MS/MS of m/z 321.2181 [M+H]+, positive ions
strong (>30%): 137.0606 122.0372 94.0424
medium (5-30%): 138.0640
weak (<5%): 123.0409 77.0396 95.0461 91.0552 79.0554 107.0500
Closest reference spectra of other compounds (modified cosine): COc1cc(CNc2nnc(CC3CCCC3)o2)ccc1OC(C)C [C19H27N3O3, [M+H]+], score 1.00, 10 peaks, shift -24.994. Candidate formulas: C18H28N2O3 (+2.6 ppm), C16H30F2N2S (+3.3 ppm), C12H29N6O2P (+5.8 ppm), C18H31ClF2 (+8.1 ppm), C13H26F2N6O (-8.7 ppm); 15 CHNOPSFCl formulas within 10 ppm. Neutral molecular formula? C18H28N2O3. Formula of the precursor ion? C18H29N2O3+. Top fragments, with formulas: 137.0606 C8H9O2+; 122.0372 C7H6O2+; 94.0424 C6H6O+. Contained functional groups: methoxy, secondary amine, tertiary amine, benzene ring, morpholine. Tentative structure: CCOc1ccc(CNCC2CN(C3CC3)CCO2)cc1OC. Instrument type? Bruker timsTOF Pro 2. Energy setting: 60 eV. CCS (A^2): 182.9.
